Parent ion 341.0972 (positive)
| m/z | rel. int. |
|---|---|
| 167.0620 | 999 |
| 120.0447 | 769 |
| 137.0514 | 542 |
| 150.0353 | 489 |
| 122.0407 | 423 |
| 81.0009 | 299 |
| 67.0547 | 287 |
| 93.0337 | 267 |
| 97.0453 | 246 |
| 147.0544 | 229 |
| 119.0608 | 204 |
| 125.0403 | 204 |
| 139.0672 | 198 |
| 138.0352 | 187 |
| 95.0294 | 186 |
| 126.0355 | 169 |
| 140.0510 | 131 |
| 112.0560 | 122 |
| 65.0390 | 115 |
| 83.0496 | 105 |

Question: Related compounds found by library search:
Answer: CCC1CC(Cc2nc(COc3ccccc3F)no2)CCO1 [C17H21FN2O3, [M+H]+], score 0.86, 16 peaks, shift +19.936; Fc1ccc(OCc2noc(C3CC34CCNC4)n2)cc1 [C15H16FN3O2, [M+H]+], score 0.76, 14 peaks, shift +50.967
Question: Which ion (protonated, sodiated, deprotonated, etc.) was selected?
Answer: [M+H]+
Question: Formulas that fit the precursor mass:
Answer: C9H21N6O2PS2 (-1.7 ppm), C15H17FN2O4S (+1.8 ppm), C10H17F5N2O3S (+5.6 ppm), C11H10F6N6 (+8.3 ppm), C15H14F2N2O5 (+8.4 ppm); 96 CHNOPSFCl formulas within 10 ppm
Question: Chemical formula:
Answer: C15H17FN2O4S
Question: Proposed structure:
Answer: CS(=O)(=O)CC1(Cc2nc(COc3ccccc3F)no2)CC1
Question: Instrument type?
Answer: Bruker timsTOF Pro 2
Question: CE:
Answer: 40 eV
Question: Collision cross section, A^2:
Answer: 171.2
